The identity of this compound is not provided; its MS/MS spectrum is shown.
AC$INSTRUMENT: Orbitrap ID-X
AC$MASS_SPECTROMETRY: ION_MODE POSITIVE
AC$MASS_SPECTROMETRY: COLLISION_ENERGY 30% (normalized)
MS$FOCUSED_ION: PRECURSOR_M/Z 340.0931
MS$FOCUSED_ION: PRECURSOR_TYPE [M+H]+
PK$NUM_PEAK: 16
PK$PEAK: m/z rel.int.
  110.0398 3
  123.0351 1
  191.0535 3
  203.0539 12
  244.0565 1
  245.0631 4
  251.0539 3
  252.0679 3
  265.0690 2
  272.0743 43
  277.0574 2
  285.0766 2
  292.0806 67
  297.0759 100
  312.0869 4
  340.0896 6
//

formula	C13H9F4N7
name	N-[5-[1-(4-fluorophenyl)-1H-tetraazol-5-yl]-4-(trifluoromethyl)-2-pyrimidinyl]-N-methylamine
smiles	CNc1ncc(-c2nnnn2-c2ccc(F)cc2)c(C(F)(F)F)n1
